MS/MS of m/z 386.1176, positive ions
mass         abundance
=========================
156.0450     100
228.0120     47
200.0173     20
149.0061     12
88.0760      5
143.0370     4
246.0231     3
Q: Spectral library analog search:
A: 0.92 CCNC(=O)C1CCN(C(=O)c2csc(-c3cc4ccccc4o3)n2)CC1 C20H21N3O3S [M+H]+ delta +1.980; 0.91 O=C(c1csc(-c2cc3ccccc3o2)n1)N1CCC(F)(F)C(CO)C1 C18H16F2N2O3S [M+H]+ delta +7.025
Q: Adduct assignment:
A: [M+H]+
Q: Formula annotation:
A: C19H19N3O4S
Q: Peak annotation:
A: 228.0120 C12H6NO2S+; 200.0173 C11H6NOS+; 88.0760 C4H10NO+
Q: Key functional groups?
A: amide; benzene ring; morpholine; furan; thiazole
Q: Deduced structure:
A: CC(NC(=O)c1csc(-c2cc3ccccc3o2)n1)C(=O)N1CCOCC1
Q: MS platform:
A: Bruker timsTOF Pro 2
Q: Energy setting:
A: 60 eV
Q: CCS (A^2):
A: 271.3
